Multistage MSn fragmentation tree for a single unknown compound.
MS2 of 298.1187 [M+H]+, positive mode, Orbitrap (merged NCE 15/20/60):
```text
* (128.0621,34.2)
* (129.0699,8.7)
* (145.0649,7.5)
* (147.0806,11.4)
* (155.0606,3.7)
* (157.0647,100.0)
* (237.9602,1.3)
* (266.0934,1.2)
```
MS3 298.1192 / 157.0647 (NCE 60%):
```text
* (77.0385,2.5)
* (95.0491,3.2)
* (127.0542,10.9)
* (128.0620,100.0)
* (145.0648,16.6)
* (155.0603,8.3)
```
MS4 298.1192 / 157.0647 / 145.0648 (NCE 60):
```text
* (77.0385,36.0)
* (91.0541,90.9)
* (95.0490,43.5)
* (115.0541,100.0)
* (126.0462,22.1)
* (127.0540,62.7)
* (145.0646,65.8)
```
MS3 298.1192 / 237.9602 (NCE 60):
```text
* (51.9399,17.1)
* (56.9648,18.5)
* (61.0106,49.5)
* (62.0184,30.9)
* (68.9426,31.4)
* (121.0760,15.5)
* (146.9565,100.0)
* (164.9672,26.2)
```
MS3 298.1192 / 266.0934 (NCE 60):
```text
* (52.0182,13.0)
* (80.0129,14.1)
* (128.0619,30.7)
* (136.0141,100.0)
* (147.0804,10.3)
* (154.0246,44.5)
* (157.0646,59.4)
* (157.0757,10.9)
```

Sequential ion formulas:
C16H16N3O3+, minus C5H7N3O2 gives C11H9O+, minus C gives C10H9O+
C16H16N3O3+, minus CH4O gives C15H12N3O2+
1. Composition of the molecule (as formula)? C16H15N3O3
2. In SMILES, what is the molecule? COC(=O)c1[nH]ncc1NC(=O)c1ccc2c(c1)CCC=C2
